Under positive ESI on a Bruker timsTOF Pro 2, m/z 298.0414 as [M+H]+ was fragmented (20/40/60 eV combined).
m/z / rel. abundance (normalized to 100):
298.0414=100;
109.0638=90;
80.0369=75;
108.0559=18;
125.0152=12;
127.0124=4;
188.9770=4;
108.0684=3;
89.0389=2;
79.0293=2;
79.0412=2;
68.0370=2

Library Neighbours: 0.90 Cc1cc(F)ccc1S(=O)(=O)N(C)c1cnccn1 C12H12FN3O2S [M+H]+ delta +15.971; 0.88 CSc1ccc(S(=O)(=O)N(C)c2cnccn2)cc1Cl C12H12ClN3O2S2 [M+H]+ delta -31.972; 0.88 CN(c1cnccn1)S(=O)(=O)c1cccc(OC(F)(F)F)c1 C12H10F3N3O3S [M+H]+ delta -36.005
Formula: C12H12ClN3O2S
Fragments: 125.0152 C7H6Cl+, 108.0559 C5H6N3+, 80.0369 C4H4N2+
Diagnostic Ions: 125.0152 = chlorobenzyl
Groups: sulfonamide, benzene ring, aryl chloride
Smiles: Cc1c(Cl)cccc1S(=O)(=O)N(C)c1cnccn1
